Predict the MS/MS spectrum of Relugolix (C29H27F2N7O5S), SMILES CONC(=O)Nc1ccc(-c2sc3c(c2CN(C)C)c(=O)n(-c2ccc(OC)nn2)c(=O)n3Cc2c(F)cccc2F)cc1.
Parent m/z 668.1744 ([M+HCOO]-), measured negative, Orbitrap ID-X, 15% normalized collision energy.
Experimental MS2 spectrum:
* 422.1153(4%)
* 549.1501(15%)
* 622.1665(100%)
